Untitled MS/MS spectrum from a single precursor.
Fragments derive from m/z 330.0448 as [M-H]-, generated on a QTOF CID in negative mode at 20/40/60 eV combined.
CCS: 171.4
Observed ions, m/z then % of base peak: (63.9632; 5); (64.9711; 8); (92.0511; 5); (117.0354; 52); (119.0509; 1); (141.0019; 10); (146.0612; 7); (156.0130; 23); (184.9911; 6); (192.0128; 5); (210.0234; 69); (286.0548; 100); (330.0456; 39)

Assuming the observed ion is [M-H]-, M is 330.0448 + 1.0073 = 331.0521 Da.
A 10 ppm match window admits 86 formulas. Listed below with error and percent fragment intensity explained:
C9H13N7O3S2 -0.2 ppm, 100%
C13H14FNO6S -1.5 ppm, 100%
C16H13NO5S +1.9 ppm, 100%
C14H15F2NO2S2 +2.6 ppm, 100%
C11H14ClN5O3S +4.5 ppm, 100%
No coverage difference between C16H13NO5S and C9H13N7O3S2 was observed; formula = C16H13NO5S (+1.9 ppm, RDBE 11).
Main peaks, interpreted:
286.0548 C15H12NO3S-, loss of carbon dioxide (CO2)
210.0234 C9H8NO3S-, loss of C7H4O2
156.0130 C6H6NO2S-, loss of C10H6O3
141.0019 C6H5O2S-, loss of C10H7NO3
117.0354 C8H5O-, loss of C8H7NO4S
Proposed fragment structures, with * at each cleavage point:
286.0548 *c1cccc(S(=O)(=O)NCc2cc3ccccc3o2)c1
210.0234 *S(=O)(=O)NCc1cc2ccccc2o1
156.0130 *NS(=O)(=O)c1cccc(*)c1
141.0019 *c1cccc(S(*)(=O)=O)c1
What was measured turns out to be O=C(O)c1cccc(S(=O)(=O)NCc2cc3ccccc3o2)c1, i.e. C16H13NO5S.
